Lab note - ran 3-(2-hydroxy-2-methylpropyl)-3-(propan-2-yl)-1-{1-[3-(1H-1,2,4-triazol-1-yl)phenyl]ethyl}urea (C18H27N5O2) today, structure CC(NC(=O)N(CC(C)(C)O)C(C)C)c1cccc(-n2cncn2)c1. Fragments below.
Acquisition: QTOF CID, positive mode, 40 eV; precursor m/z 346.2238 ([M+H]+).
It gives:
• 72.081; 22 (C4H10N+)
• 98.061; 6 (C5H8NO+)
• 114.128; 100 (C7H16N+)
• 116.071; 4 (C5H10NO2+)
• 118.066; 2 (C8H8N+)
• 132.139; 14 (C7H18NO+)
• 145.077; 6
• 157.064; 5
• 157.135; 8 (C8H17N2O+)
• 158.118; 4 (C8H16NO2+)
• 172.088; 49 (C10H10N3+)
• 189.114; 17 (C10H13N4+)
CCS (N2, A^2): 178.7
